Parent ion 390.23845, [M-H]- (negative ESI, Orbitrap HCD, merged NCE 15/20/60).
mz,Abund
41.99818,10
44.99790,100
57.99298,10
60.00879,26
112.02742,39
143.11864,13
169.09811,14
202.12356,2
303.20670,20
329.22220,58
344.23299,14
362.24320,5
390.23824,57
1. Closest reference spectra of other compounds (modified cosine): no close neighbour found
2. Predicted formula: C21H33N3O4
3. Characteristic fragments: 41.99818 = cyanate
4. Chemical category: Organic acids and derivatives > Peptidomimetics > Hybrid peptides
5. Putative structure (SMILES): O=C(NC)C(NC(=O)C(CCCc1ccccc1)C(C)N(O)C=O)C(C)(C)C
